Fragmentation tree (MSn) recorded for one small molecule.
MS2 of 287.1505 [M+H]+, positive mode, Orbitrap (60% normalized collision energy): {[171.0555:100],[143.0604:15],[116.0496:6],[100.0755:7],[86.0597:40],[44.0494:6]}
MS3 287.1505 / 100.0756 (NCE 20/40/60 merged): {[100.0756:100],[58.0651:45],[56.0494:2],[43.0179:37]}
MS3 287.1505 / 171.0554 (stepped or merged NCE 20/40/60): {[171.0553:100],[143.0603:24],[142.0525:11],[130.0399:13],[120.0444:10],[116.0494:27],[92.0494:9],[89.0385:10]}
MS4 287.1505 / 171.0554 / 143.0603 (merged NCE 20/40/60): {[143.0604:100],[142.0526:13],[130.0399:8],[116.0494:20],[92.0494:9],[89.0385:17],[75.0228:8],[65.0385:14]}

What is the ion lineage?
C15H19N4O2+, minus C10H9N3O gives C5H10NO+
C15H19N4O2+, minus C5H12N2O gives C10H7N2O+, minus CO gives C9H7N2+
Formula	C15H18N4O2
Smiles	CC(=O)NCCN(C)C(=O)c1ccccc1-c1ncc[nH]1
